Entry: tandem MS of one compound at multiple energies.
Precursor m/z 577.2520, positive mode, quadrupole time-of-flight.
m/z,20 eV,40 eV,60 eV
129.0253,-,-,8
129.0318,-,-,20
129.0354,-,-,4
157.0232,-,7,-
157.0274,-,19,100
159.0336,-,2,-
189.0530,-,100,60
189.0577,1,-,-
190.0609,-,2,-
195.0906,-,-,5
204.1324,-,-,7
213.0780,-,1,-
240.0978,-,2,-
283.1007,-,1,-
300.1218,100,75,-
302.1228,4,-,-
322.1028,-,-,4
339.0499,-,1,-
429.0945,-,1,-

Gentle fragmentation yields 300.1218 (C15H19NNaO4+) as the main ion, while stronger fragmentation makes 157.0274 (C10H5O2+) the main ion.
adduct	[2M+Na]+
fragments	300.1218 C15H19NNaO4+, 189.0530 C9H10NaO3+, 157.0274 C10H5O2+, 129.0318 C7H6NaO+
formula	C15H19NO4
smiles	C(OC)(C(=O)N1CCCCC1C(=O)O)c1ccccc1
name	1-(2-methoxy-2-phenylacetyl)piperidine-2-carboxylic acid
